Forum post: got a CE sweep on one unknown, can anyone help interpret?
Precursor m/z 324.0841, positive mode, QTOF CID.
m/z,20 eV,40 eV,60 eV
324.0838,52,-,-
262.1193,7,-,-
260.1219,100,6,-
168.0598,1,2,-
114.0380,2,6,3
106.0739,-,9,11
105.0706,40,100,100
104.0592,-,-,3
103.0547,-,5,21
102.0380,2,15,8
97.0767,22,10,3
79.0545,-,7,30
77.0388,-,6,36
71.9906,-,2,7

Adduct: [M+H]+
Fragments: 105.0706 C8H9+; 103.0547 C8H7+; 79.0545 C6H7+; 77.0388 C6H5+
Formula: C14H17N3O2S2
Smiles: Cc1cccc(CS(=O)(=O)c2nnc(N3CCCC3)s2)c1
